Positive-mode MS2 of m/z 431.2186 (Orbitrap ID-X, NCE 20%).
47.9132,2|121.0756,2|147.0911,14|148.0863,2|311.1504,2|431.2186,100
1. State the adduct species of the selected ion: [M+H]+
2. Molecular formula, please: C24H26N6O2
3. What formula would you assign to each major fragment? 147.0911 C9H11N2+
4. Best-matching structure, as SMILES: COc1ccc(-c2cc3nc(C)cc(N4CCN(c5ccccn5)CC4)n3n2)cc1OC
